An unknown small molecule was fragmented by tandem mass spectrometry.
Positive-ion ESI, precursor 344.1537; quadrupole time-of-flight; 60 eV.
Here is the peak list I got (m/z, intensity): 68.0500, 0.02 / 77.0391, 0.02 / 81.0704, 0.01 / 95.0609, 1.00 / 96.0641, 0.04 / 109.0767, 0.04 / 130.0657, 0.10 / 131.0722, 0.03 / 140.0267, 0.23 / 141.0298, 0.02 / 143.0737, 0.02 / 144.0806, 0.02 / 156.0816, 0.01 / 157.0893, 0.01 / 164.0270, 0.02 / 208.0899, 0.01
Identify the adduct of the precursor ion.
[M+H]+
Neutral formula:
C19H22ClN3O
2D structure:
Cn1cc(CCC(=O)N2CC3(CCCC3)c3cccc(Cl)c32)cn1
State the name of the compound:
1-{7'-chloro-1',2'-dihydrospiro[cyclopentane-1,3'-indol]-1'-yl}-3-(1-methyl-1H-pyrazol-4-yl)propan-1-one
